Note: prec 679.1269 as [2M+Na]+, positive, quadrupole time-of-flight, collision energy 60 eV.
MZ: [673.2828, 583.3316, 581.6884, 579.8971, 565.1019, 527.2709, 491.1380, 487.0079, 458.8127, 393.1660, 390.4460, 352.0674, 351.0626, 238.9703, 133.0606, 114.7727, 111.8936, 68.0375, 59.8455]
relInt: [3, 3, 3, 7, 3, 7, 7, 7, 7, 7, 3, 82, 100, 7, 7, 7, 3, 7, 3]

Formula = C14H14F2N2O3S
Groups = sulfone; benzene ring; aryl fluoride
Smiles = S1(=O)(=O)CCCC(Cc2nc(-c3ccc(F)cc3F)no2)C1
